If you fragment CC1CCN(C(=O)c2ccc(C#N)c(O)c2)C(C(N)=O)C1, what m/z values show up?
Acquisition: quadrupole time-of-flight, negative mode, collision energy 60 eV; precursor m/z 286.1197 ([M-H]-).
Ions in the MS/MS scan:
             m/e    Intensity (%)       assignment
          88.019               15           C6H2N-
          89.027               40           C6H3N-
         116.014               48          C7H2NO-
         117.022              100          C7H3NO-
         118.030               53          C7H4NO-
         131.038                9          C8H5NO-
         143.025               36         C8H3N2O-
         144.046                9          C9H6NO-
         146.025                6         C8H4NO2-
         156.033                4         C9H4N2O-
         157.040                5         C9H5N2O-
         170.062                6         C11H8NO-
         171.020               20        C9H3N2O2-
         185.035                8       C10H5N2O2-
         197.035                4       C11H5N2O2-
         225.067                7       C13H9N2O2-
         235.051                5       C14H7N2O2-
         237.067                4       C14H9N2O2-
         241.098                7      C14H13N2O2-
         251.046                4
CCS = 170.6
